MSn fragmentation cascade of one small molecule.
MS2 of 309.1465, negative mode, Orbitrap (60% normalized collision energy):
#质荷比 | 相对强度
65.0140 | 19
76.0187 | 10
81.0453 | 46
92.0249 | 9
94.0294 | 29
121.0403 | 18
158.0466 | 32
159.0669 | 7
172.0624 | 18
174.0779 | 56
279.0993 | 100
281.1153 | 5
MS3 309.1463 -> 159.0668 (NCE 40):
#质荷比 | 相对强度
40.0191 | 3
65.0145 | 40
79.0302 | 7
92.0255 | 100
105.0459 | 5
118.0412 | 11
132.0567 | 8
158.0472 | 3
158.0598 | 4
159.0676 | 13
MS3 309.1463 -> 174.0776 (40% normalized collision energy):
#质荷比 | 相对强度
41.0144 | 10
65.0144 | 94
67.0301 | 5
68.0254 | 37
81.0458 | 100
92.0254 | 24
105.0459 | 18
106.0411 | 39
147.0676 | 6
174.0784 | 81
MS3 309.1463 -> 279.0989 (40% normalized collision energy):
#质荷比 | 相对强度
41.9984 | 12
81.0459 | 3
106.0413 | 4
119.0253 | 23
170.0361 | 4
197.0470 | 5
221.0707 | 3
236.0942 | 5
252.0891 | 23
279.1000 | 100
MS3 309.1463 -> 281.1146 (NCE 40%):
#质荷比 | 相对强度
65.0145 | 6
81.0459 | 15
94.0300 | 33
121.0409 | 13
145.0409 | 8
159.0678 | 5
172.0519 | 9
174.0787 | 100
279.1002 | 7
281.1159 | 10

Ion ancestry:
C16H17N6O- -(C8H10N2O)-> C8H7N4-
C16H17N6O- -(C8H9NO)-> C8H8N5-
C16H17N6O- -(C2H6)-> C14H11N6O-
C16H17N6O- -(C2H4)-> C14H13N6O-
{"adduct": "[M-H]-", "formula": "C16H18N6O", "smiles": "CCOc1ccc(CNc2cc(-n3ccnc3C)ncn2)cn1"}
